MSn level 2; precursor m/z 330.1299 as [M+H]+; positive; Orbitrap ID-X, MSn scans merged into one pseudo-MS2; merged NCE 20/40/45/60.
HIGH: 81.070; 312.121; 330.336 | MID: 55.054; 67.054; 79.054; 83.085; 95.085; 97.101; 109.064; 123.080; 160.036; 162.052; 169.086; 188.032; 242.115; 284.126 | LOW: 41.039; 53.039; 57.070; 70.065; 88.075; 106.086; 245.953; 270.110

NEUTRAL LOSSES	H2O (water) to 312.121
FORMULA	C16H18F3NO3
GROUPS	carboxylic acid; amide; benzene ring; trifluoromethyl
SMILES	O=C(O)CC1(CC(=O)Nc2ccc(C(F)(F)F)cc2)CCCC1
